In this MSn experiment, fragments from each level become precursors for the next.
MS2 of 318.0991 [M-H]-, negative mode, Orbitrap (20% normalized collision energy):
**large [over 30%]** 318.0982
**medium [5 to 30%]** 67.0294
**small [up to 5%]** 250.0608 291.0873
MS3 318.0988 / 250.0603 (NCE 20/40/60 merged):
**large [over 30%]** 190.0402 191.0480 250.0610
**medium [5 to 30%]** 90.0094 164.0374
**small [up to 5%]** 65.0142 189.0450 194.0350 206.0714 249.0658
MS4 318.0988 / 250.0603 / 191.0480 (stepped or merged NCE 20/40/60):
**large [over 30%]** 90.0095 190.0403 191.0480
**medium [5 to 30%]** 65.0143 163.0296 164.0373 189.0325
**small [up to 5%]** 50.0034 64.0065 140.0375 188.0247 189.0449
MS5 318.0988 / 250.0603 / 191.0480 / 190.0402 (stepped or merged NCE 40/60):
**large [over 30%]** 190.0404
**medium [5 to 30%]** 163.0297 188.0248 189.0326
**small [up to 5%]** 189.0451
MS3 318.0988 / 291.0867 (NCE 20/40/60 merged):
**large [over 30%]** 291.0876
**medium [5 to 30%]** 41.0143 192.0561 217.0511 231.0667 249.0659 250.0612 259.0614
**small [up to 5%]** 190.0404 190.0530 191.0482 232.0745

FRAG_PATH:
C17H12N5O2-, minus CHN gives C16H11N4O2-
{"formula": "C17H13N5O2", "smiles": "c1(C(=O)OC)cc2c([nH]c3ccccc32)c(-c2ccnc(N)n2)n1"}
